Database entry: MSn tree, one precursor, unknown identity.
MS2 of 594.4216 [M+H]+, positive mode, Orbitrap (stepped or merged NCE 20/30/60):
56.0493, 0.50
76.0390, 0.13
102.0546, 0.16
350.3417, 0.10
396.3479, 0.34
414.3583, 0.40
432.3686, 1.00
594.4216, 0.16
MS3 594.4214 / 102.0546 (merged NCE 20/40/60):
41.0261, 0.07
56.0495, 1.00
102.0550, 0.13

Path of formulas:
C30H60NO10+, minus C26H52O8 gives C4H8NO2+
formula	C30H59NO10
class	Fatty acyl glycosides
smiles	CC(O)C(CCCCCCCCCCCCCCCCC(O)C(C)NCC(=O)O)OC1OC(CO)C(O)C(O)C1O
name	2-[[3,21-dihydroxy-20-[3,4,5-trihydroxy-6-(hydroxymethyl)oxan-2-yl]oxydocosan-2-yl]amino]acetic acid
